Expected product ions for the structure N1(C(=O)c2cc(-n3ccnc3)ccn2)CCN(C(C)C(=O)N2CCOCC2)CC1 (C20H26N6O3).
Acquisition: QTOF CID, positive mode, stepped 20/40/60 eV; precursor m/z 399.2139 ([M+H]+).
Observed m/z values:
• 284.1513/100 <C15H18N5O+>
• 215.0933/55 <C11H11N4O+>
• 399.2143/48 <C20H27N6O3+>
• 144.0561/39 <C8H6N3+>
• 112.1000/39 <C6H12N2+>
• 241.1093/27 <C13H13N4O+>
• 171.0671/13 <C9H7N4+>
• 211.0985/9 <C12H11N4+>
• 111.0920/5 <C6H11N2+>
• 162.0667/4 <C8H8N3O+>
• 172.0508/4 <C9H6N3O+>
• 117.0453/3 <C7H5N2+>
